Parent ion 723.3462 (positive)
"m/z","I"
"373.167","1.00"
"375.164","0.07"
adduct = [2M+Na]+
neutral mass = 350.1776
formula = C17H26N4O2S
precursor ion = C34H52N8NaO4S2+
rdbe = 7
instrument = Bruker timsTOF Pro 2
collision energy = 20 eV
ccs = 267.4
